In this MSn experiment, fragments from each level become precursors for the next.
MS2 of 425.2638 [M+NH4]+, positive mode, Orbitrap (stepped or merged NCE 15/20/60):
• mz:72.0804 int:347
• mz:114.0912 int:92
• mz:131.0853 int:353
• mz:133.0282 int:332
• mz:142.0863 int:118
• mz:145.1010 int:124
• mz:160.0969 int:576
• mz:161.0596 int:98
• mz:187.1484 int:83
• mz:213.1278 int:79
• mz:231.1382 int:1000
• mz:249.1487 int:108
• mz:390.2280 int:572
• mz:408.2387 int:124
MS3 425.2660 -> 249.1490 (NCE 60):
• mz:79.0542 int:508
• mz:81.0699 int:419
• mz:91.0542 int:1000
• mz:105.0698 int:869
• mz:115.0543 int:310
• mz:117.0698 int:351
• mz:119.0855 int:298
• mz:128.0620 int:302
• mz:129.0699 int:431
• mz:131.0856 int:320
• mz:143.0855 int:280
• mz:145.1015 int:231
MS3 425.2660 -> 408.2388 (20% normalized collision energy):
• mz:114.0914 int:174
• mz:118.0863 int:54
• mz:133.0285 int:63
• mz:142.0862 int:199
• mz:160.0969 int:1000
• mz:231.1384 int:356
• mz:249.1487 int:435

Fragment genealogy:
C22H37N2O6+ -(C7H16N2O3)-> C15H21O3+
C22H37N2O6+ -(H3N)-> C22H34NO6+
formula	C22H33NO6
name	Berkedrimane B
smiles	CC(=O)NC(C(=O)OC1CCC(C)(C)C2CC=C3C(=O)OCC3(O)C12C)C(C)C
reported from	Penicillium solitum
